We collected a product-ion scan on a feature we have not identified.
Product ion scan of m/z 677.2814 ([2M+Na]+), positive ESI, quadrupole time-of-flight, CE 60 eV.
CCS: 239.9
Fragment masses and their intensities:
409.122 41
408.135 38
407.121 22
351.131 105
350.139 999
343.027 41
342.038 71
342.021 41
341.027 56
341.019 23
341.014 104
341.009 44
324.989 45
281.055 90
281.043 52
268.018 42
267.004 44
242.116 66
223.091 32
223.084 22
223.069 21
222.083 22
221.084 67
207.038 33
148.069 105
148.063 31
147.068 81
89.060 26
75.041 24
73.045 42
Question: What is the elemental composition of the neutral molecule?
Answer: C19H21NO4
Question: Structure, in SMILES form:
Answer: COc1ccccc1CC(=O)N(C)CC1COc2ccccc2O1
Question: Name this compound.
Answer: N-[(2,3-dihydro-1,4-benzodioxin-2-yl)methyl]-2-(2-methoxyphenyl)-N-methylacetamide
